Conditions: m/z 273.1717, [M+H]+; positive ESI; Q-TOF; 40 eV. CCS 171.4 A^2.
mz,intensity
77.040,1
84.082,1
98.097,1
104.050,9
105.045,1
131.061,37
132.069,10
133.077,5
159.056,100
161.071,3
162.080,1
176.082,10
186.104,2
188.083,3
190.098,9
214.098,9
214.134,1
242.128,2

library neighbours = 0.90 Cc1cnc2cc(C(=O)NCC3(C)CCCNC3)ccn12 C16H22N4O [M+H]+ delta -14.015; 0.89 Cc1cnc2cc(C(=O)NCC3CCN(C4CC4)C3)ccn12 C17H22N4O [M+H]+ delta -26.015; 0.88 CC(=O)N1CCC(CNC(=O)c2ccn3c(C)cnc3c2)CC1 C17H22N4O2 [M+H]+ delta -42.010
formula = C15H20N4O
name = N-[1-(aminomethyl)cyclobutyl]-N,2-dimethylimidazo[1,2-a]pyridine-7-carboxamide
smiles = Cc1cn2ccc(C(=O)N(C)C3(CN)CCC3)cc2n1
